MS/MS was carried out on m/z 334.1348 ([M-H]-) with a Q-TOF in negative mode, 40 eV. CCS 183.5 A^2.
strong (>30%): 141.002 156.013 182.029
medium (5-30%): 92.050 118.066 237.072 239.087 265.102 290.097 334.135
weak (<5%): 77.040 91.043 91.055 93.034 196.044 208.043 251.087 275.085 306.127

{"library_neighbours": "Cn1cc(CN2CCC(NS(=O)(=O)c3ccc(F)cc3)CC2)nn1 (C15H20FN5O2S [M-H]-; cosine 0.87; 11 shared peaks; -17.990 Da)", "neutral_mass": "335.1416", "formula": "C15H21N5O2S", "fragments": "239.087 C11H15N2O2S-; 237.072 C11H13N2O2S-; 182.029 C8H8NO2S-; 156.013 C6H6NO2S-; 141.002 C6H5O2S-", "smiles": "Cn1nncc1CN1CCC(NS(=O)(=O)c2ccccc2)CC1"}
